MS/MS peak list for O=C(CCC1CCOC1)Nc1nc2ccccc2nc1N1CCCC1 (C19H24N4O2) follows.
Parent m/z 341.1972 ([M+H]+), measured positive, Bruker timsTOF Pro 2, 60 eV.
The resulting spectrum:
peak  Mass  height
1  83.0498  27
2  102.0349  9
3  119.0614  35
4  129.0459  44
5  144.0568  14
6  146.0724  100
7  170.0735  5
8  171.0703  6
9  173.0830  7
10  183.0800  4
11  198.1034  19
12  215.1303  5
CCS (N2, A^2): 184.1
